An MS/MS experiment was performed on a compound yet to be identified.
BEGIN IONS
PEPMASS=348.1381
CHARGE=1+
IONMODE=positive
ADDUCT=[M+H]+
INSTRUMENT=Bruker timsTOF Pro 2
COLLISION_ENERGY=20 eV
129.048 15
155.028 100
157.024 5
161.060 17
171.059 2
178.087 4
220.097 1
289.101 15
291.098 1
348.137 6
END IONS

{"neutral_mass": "347.1304", "precursor_ion": "C17H22N3O3S+", "fragments": "161.060 C10H9O2+; 155.028 C6H7N2OS+; 129.048 C5H9N2S+", "formula": "C17H21N3O3S", "rdbe": "9", "groups": "amide; methoxy; benzene ring; thiazole", "name": "N-(4,5-dimethyl-1,3-thiazol-2-yl)-3-acetamido-3-(4-methoxyphenyl)propanamide", "smiles": "C(=O)(CC(NC(C)=O)c1ccc(OC)cc1)Nc1nc(C)c(C)s1"}
